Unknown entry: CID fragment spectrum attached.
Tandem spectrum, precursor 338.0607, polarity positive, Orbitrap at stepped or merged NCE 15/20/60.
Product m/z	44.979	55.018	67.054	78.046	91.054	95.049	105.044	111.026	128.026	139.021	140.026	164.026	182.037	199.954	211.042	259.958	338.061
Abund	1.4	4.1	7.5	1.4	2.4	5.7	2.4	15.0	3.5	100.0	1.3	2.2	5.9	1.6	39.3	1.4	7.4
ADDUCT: [M+H]+
FORMULA: C16H16ClNO3S
NAME: N-(4-chlorophenyl)-3-[(4-methylphenyl)sulfonyl]propanamide
SMILES: Cc1ccc(S(=O)(=O)CCC(=O)Nc2ccc(Cl)cc2)cc1
